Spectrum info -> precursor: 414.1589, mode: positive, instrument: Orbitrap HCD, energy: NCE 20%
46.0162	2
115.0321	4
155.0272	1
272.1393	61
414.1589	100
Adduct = [M+H]+
Formula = C20H23N5O3S
Precursor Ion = C20H24N5O3S+
Fragments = 272.1393 C15H18N3O2+, 115.0321 C4H7N2S+
Smiles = Cc1csc(NC(=O)CN2CCC3(CC2)NC(=O)N(Cc2ccccc2)C3=O)n1
